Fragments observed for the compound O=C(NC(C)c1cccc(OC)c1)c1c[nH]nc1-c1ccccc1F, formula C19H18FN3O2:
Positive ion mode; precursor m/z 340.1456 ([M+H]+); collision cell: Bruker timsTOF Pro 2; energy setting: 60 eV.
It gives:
77.0387 75 C6H5+
79.0544 68 C6H7+
103.0546 77 C8H7+
105.0702 100 C8H9+
120.0575 33
135.0809 36 C9H11O+
162.0356 41
189.0467 68 C10H6FN2O+
Ion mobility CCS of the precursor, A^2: 177.4
